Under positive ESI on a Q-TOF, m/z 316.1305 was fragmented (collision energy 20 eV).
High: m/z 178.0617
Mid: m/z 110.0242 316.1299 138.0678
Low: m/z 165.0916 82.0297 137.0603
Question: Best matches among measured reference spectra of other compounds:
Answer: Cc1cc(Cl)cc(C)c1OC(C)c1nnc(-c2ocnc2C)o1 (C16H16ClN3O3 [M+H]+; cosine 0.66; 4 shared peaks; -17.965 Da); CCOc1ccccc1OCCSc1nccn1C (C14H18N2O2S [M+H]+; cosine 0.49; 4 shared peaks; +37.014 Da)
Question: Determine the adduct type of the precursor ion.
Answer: [M+H]+
Question: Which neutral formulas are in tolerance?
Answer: C15H22ClNO4 (-1.6 ppm), C9H17N9O2S (+2.0 ppm), C8H22ClN7O2S (-3.8 ppm), C16H17N3O4 (+4.2 ppm); 43 CHNOPSFCl formulas within 10 ppm
Question: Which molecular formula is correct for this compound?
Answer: C16H17N3O4
Question: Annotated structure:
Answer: c1cc(OCC)ccc1OC(C)c1nnc(-c2ocnc2C)o1
Question: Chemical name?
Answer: 2-[1-(4-ethoxyphenoxy)ethyl]-5-(4-methyl-1,3-oxazol-5-yl)-1,3,4-oxadiazole
